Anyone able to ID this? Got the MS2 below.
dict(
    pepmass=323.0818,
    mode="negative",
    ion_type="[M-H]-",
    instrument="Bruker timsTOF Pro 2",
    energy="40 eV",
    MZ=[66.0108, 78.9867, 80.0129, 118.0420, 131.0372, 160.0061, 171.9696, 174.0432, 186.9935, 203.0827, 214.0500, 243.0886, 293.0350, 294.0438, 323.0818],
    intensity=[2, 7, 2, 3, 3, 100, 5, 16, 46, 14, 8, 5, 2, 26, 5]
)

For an [M-H]- ion, the uncharged species has mass 323.0818 + 1.0073 = 324.0891 Da.
Formula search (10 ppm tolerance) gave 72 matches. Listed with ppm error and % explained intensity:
C13H16N4O4S -0.5 ppm, 100%
C8H17ClN8O2S +2.2 ppm, 99%
C12H14FN6O2P -2.8 ppm, 98%
C10H14F2N4O6 +2.9 ppm, 97%
C10H17FN4O5S -4.0 ppm, 100%
Result: C13H16N4O4S (-0.5 ppm, RDBE 8). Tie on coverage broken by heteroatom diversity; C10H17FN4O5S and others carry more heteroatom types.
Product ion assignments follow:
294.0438 C11H10N4O4S-, loss of C2H5
243.0886 C12H11N4O2-, loss of CH4O2S
186.9935 C4H3N4O3S-, loss of C9H12O
78.9867 CH3O2S-, loss of C12H12N4O2
Cleavage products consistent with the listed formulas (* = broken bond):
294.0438 *Oc1ccc(C(=O)Nc2nnc(S(C)(=O)=O)[nH]2)cc1C
243.0886 *c1nnc(NC(=O)c2ccc(OCC)c(C)c2)[nH]1
186.9935 *C(=O)Nc1nnc(S(C)(=O)=O)[nH]1
78.9867 *S(C)(=O)=O
Solution: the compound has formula C13H16N4O4S and SMILES CCOc1ccc(C(=O)Nc2nnc(S(C)(=O)=O)[nH]2)cc1C.
